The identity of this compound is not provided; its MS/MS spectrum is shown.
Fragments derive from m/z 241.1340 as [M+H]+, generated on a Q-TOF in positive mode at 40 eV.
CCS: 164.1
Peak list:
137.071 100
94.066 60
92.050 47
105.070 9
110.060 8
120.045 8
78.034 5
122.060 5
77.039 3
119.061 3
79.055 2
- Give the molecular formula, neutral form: C15H16N2O
- Structure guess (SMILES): Cc1ccc(C(=O)NC(C)c2ccccc2)cn1
